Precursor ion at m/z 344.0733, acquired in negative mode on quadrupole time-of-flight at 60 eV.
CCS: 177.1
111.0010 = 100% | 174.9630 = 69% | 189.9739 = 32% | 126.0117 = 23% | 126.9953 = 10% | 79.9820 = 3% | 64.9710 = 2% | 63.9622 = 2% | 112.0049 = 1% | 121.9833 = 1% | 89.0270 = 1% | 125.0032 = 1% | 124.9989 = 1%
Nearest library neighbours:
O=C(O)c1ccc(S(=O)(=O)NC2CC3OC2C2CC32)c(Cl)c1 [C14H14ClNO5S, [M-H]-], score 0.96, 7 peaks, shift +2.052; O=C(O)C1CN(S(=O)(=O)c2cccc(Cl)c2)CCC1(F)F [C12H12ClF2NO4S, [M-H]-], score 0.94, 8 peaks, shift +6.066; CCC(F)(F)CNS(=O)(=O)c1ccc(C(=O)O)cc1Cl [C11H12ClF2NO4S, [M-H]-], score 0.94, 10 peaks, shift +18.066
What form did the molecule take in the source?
[M-H]-
Exact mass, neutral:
345.0802
What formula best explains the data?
C15H20ClNO4S
Structure, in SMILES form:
O=C(O)CCCC1CCCCN1S(=O)(=O)c1ccc(Cl)cc1
